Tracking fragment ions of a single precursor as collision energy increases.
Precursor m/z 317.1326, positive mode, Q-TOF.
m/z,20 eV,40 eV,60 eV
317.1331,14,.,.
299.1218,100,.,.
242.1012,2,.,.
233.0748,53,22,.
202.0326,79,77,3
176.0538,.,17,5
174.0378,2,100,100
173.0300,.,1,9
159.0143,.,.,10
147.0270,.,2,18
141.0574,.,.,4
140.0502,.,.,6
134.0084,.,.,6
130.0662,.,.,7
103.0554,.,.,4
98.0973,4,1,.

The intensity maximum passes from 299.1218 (C17H19N2OS+) at low energy to 174.0378 (C10H8NS+) at high energy.
1. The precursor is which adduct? [M+H]+
2. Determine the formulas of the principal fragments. 299.1218 C17H19N2OS+, 233.0748 C12H13N2OS+, 202.0326 C11H8NOS+, 176.0538 C10H10NS+, 174.0378 C10H8NS+, 159.0143 C9H5NS+
3. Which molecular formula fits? C17H20N2O2S
4. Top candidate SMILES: Cc1csc(-c2cccc(C(=O)N(C)CC3(CO)CC3)c2)n1
5. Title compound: N-{[1-(hydroxymethyl)cyclopropyl]methyl}-N-methyl-3-(4-methyl-1,3-thiazol-2-yl)benzamide
